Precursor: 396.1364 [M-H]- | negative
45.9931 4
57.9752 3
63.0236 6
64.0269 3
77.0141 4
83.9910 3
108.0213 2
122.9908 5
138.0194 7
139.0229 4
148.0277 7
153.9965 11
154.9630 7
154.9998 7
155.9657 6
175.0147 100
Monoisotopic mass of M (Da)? 397.1438. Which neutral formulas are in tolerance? C21H20FN3O4 (-0.3 ppm), C15H24N7O2PS (-3.3 ppm), C16H24ClN7OS (-3.7 ppm); 64 CHNOPSFCl formulas within 5 ppm. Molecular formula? C21H20FN3O4. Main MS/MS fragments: 175.0147 C8H3N2O3-; 148.0277 C7H4N2O2-; 63.0236 C5H3-. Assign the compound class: Benzylpiperidines. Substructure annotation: amide, benzene ring, piperidine, aryl fluoride. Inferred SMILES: O=C(Nc1ccc2[nH]c(=O)oc2c1)C(=O)N1CCC(Cc2ccc(F)cc2)CC1. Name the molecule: Radiprodil. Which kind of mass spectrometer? Orbitrap ID-X. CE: 60% (normalized).
